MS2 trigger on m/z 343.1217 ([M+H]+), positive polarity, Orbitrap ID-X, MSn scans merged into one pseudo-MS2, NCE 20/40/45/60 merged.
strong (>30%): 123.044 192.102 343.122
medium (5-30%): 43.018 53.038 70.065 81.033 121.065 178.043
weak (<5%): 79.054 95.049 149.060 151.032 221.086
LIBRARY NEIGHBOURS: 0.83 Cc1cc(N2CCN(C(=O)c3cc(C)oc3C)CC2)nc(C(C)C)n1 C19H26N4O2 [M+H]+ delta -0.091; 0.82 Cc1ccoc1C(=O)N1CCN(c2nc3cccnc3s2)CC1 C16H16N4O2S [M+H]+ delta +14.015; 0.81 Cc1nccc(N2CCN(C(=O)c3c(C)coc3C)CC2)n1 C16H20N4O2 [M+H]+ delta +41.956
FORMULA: C17H18N4O2S
PRECURSOR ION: C17H19N4O2S+
GROUPS: amide; piperazine; furan; thiophene; pyrimidine
SMILES: Cc1cc(C(=O)N2CCN(c3ncnc4ccsc34)CC2)c(C)o1
